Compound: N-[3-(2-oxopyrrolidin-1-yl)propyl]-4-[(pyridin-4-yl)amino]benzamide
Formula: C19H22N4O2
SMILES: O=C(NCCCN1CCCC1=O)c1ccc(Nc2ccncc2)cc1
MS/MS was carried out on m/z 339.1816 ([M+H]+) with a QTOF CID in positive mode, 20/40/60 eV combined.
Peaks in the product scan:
115.055	5
142.066	3
168.069	11
169.077	20
170.084	11
184.101	3
197.072	100
214.099	2
339.182	46
Ion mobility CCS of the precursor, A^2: 196.5
